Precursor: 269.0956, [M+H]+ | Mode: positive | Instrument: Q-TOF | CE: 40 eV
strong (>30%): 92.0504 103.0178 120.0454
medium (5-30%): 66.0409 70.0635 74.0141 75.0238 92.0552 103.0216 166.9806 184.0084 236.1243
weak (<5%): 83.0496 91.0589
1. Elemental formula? C12H16N2O3S
2. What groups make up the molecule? amide; sulfonamide; benzene ring
3. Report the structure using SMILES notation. N(CC1CC1C)S(=O)(=O)c1cccc(C(N)=O)c1
